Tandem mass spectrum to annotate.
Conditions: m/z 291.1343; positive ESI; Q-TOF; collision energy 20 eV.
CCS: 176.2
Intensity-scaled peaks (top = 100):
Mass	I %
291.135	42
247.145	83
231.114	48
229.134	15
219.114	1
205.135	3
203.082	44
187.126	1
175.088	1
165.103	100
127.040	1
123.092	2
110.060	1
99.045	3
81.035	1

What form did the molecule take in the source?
[M+H]+
Give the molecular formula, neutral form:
C15H18N2O4
Top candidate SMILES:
CC(=O)N(C)c1cccc(NC(=O)C2(C(=O)O)CCC2)c1
